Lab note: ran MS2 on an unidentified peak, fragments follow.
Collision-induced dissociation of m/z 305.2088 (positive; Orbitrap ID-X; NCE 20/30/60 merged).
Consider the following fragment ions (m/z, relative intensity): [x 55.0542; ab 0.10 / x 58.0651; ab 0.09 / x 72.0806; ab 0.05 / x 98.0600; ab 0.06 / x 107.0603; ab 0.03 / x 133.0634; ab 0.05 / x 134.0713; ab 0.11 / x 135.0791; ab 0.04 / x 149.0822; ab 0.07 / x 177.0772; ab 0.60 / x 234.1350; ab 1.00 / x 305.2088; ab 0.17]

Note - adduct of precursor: [M+H]+. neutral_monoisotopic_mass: 304.2012. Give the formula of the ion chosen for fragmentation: C15H25N6O+. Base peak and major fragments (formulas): 234.1350 C11H16N5O+; 177.0772 C8H9N4O+; 134.0713 C7H8N3+. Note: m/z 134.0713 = C7H8N3+. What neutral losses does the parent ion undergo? C4H9N (pyrrolidine) to 234.1350. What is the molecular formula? C15H24N6O. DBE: 7. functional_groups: tertiary amine; aniline nitrogen; urea; piperazine; pyrrolidine; pyrimidine. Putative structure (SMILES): C1CCN(C(=O)NCc2ccnc(N3CCN(C)CC3)n2)C1.
